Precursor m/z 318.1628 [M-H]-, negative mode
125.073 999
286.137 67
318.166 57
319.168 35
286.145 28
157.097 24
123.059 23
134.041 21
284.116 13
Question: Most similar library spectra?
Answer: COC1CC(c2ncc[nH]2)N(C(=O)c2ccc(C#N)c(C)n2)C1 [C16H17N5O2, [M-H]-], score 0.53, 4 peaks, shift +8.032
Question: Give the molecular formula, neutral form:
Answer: C17H22FN3O2
Question: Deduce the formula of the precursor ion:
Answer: C17H21FN3O2-
Question: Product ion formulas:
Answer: 286.137 C16H17FN3O-
Question: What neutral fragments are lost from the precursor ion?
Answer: CH4O (methanol) to 286.137
Question: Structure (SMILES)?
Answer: COC1CC(C(=O)NCCc2c[nH]c3ccc(F)cc23)N(C)C1
Question: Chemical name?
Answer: (2S,4S)-N-[2-(5-fluoro-1H-indol-3-yl)ethyl]-4-methoxy-1-methylpyrrolidine-2-carboxamide
Question: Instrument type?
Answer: Bruker timsTOF Pro 2
Question: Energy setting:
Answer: 40 eV
Question: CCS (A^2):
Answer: 170.6
